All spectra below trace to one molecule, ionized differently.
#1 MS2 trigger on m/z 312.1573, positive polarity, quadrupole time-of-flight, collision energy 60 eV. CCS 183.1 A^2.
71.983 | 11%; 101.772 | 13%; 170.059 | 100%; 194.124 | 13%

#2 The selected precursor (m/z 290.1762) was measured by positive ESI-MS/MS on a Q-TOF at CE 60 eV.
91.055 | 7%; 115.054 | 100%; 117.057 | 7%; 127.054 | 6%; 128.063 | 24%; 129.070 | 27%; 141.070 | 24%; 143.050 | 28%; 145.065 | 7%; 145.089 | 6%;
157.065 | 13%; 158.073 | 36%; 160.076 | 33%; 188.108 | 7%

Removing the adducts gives 289.1681 from 312.1573 as [M+Na]+; 289.1689 from 290.1762 as [M+H]+.
What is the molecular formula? C17H23NO3. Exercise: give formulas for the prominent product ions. from the [M+H]+ precursor, 160.076 C10H10NO+, 158.073 C11H10O+, 143.050 C10H7O+, 129.070 C10H9+, 115.054 C9H7+. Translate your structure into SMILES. COc1ccc2c(c1)C1(CC1)CN(C(=O)CC(C)OC)C2.
